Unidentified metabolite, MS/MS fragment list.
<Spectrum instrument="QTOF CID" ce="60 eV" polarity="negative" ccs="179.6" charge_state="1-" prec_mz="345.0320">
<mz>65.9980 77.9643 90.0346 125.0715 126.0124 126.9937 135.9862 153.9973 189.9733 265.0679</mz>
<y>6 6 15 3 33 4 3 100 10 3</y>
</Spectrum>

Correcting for [M-H]-, the parent compound comes out at 345.0320 + 1.0073 = 346.0393 Da.
Of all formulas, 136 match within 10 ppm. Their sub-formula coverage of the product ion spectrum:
C13H15ClN2O5S +0.7 ppm, 100%
C12H15N2O6PS +1.3 ppm, 100%
C10H17F2N2O3PS2 +1.9 ppm, 100%
Coverage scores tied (C13H15ClN2O5S, C12H15N2O6PS); formula set to C13H15ClN2O5S (+0.7 ppm, RDBE 7).
Fragments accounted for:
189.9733 C6H5ClNO2S-, loss of C7H9NO3
153.9973 C6H4NO2S-, loss of C7H10ClNO3
126.9937 C6H4ClO-, loss of C7H10N2O4S
77.9643 NO2S-, loss of C13H14ClNO3
Structure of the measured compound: 2-chloro-4-{[(2-methyl-5-oxopyrrolidin-2-yl)methyl]sulfamoyl}benzoic acid, C13H15ClN2O5S, c1cc(C(=O)O)c(Cl)cc1S(=O)(=O)NCC1(C)CCC(=O)N1.
